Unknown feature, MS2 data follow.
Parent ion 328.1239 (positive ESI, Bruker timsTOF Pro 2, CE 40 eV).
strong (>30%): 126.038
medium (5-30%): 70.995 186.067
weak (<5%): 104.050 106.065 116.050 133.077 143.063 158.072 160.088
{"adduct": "[M+H]+", "formula": "C16H17N5OS", "name": "3-[(2-ethyl-1,3-thiazol-4-yl)methyl]-1-(1-phenyl-1H-pyrazol-4-yl)urea", "smiles": "CCc1nc(CNC(=O)Nc2cnn(-c3ccccc3)c2)cs1"}
